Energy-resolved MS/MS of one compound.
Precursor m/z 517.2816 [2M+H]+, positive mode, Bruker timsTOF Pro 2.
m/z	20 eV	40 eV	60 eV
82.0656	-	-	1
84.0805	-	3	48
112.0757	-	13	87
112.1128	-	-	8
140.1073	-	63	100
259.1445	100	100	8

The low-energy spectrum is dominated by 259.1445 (C15H19N2O2+), the high-energy spectrum by 140.1073 (C8H14NO+).
1. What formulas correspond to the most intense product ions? 259.1445 C15H19N2O2+; 140.1073 C8H14NO+; 112.0757 C6H10NO+; 84.0805 C5H10N+
2. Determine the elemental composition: C15H18N2O2
3. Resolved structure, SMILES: N#Cc1cccc(OCCCN2CCCCC2=O)c1
